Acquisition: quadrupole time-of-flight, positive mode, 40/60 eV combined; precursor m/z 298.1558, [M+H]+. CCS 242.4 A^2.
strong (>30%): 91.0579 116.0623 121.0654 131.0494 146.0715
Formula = C17H19N3O2
Groups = amide, methoxy, benzene ring
Smiles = c1c(CC(NC(=O)c2cnccn2)C2CC2)cccc1OC
